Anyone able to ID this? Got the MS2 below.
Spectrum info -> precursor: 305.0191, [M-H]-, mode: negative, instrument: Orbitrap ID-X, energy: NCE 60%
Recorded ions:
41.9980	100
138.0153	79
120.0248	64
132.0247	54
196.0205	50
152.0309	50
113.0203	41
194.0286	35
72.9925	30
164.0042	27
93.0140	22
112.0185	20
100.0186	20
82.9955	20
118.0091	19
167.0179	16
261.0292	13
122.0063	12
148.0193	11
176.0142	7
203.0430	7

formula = C14H8F2N2O2S
name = 3,5-DIFLUORO-N-[3-(THIOPHEN-2-YL)-1,2-OXAZOL-5-YL]BENZAMIDE
smiles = O=C(Nc1cc(-c2cccs2)no1)c1cc(F)cc(F)c1
